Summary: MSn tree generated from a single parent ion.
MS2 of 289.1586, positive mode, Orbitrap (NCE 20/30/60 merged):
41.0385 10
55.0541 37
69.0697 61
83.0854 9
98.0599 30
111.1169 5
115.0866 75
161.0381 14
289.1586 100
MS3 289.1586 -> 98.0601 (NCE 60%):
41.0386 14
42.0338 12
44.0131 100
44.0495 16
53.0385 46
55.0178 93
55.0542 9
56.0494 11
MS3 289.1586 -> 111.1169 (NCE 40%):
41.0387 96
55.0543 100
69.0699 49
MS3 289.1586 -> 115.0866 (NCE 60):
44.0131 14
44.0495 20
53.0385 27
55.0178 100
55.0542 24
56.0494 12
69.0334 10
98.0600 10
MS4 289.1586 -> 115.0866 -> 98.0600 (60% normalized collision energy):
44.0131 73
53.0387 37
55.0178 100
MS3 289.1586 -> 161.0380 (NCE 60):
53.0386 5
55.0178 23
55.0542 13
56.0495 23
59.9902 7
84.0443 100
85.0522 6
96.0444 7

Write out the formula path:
C13H25N2O3S+ -(C8H17NO2S)-> C5H8NO+
C13H25N2O3S+ -(C5H10N2O3S)-> C8H15+
C13H25N2O3S+ -(C8H14O2S)-> C5H11N2O+ -(H3N)-> C5H8NO+
C13H25N2O3S+ -(C8H16O)-> C5H9N2O2S+
{"adduct": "[M+H]+", "formula": "C13H24N2O3S", "smiles": "O=C1CC(CNS(=O)(=O)CCC2CCCCC2)CN1"}
